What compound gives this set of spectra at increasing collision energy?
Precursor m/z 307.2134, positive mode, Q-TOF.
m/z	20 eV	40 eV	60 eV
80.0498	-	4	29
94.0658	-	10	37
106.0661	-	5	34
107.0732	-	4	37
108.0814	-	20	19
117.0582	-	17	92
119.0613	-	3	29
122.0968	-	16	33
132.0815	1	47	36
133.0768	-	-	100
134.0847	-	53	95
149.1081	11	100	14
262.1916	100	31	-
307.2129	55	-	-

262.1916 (C15H24N3O+) rules the low-energy spectrum, and 133.0768 (C8H9N2+) rules the high-energy one.
Q: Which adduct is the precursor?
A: [M+H]+
Q: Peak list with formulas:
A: 262.1916 C15H24N3O+, 149.1081 C9H13N2+, 134.0847 C8H10N2+, 133.0768 C8H9N2+, 132.0815 C9H10N+, 122.0968 C8H12N+, 119.0613 C7H7N2+, 117.0582 C8H7N+
Q: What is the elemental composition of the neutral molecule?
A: C16H26N4O2
Q: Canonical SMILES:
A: O=C(N)C1(COC)CCCN1Cc1cnc(C(C)(C)C)nc1
